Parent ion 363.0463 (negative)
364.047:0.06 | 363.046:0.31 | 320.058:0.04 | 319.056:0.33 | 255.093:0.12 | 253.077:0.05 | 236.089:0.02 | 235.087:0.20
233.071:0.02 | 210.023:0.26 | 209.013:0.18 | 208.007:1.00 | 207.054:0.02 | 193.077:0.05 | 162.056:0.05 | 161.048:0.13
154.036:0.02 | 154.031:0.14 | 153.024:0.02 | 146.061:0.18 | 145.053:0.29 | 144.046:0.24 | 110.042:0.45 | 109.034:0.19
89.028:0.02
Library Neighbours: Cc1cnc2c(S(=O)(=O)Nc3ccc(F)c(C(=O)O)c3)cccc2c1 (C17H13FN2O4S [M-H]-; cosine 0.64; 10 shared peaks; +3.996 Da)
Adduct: [M-H]-
Formula: C16H13FN2O5S
Rdbe: 11
Smiles: O=C1CCc2cc(S(=O)(=O)Nc3cc(C(=O)O)ccc3F)ccc2N1
Instrument: Bruker timsTOF Pro 2
Collision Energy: 40 eV
Ccs: 181.0
